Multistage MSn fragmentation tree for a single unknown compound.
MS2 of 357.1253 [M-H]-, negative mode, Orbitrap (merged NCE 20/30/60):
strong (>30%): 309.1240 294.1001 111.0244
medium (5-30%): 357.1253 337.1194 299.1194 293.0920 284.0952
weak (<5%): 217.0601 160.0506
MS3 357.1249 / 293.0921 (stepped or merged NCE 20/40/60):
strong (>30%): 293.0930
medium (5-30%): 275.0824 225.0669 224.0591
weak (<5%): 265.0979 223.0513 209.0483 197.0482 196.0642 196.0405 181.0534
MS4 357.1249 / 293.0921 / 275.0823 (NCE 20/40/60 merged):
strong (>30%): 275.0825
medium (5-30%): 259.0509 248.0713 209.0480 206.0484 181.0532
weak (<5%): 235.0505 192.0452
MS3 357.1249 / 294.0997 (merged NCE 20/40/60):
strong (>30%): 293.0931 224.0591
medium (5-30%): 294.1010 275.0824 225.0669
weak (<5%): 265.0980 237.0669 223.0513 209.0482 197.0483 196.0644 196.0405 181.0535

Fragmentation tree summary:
C19H18FN2O4-, minus C2H5FO gives C17H13N2O3-, minus H2O gives C17H11N2O2-
C19H18FN2O4-, minus C2H4FO gives C17H14N2O3-
Which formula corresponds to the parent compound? C19H19FN2O4
Enter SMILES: COc1ccc(NC(=O)COc2ccccc2F)cc1N1CCCC1=O
